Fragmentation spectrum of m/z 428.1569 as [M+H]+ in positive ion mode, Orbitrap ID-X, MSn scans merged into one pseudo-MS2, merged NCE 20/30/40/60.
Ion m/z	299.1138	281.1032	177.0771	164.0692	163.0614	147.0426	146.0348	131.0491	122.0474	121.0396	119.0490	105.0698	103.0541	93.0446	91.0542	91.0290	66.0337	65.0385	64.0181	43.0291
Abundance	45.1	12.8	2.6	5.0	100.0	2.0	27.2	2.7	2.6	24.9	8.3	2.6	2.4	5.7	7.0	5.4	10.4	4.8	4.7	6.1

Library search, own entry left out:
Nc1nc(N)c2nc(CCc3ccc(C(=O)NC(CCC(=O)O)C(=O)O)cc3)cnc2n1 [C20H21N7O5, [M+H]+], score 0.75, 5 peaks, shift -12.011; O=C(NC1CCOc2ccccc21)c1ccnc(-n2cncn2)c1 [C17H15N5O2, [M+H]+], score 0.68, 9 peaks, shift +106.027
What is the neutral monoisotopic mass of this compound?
427.1492
Neutral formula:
C20H21N5O6
Write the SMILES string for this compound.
NC1=NC(=O)C2C(CCc3ccc(C(=O)NC(CCC(=O)O)C(=O)O)cc3)=CN=C2N1
State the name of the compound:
Pemetrexed (disodium hemipenta
